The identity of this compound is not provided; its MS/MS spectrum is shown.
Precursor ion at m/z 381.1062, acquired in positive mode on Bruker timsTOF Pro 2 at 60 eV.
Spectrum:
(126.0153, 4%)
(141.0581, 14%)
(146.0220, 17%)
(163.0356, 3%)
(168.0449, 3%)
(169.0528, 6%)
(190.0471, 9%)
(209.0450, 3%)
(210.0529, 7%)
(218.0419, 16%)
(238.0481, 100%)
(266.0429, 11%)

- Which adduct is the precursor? [M+H]+
- MONOISOTOPIC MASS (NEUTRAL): 380.0984
- MS2 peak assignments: 266.0429 C13H7F3NO2+; 238.0481 C12H7F3NO+; 210.0529 C11H7F3N+; 146.0220 C6H3F3N+; 126.0153 C6H2F2N+
- Neutral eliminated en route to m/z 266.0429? C5H9NO2
- What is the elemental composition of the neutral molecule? C18H15F3N2O4
- RDB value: 11
- Groups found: carboxylic acid; amide; benzene ring; pyridine; pyrrolidine; trifluoromethyl
- Any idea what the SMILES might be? O=C(O)C1CCCN1C(=O)c1ccc(Oc2ccc(C(F)(F)F)cn2)cc1
- Annotated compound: 1-(4-{[5-(trifluoromethyl)pyridin-2-yl]oxy}benzoyl)pyrrolidine-2-carboxylic acid
